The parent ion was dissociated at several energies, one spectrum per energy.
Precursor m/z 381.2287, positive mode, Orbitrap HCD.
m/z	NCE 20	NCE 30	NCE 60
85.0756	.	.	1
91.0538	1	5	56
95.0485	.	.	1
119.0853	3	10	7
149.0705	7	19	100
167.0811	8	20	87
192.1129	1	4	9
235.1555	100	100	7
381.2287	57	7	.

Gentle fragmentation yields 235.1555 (C12H19N4O+) as the main ion, while stronger fragmentation makes 149.0705 (C8H9N2O+) the main ion.
{"adduct": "[M+H]+", "fragments": "235.1555 C12H19N4O+, 149.0705 C8H9N2O+, 119.0853 C9H11+, 91.0538 C7H7+", "formula": "C22H28N4O2", "smiles": "CCC(C(=O)N1CCN(C(=O)c2cc3n(n2)CCCC3)CC1)c1ccccc1"}
